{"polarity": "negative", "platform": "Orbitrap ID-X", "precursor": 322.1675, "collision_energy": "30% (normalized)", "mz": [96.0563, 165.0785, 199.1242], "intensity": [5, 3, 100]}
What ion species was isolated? [M-H]-
Which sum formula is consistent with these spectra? C18H21N5O
Main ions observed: 199.1242 C13H15N2-, 165.0785 C7H9N4O-, 96.0563 C4H6N3-
Can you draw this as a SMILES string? N(C(=O)N1CCC2(CC1)C(C)=Nc1ccccc12)c1cnn(C)c1
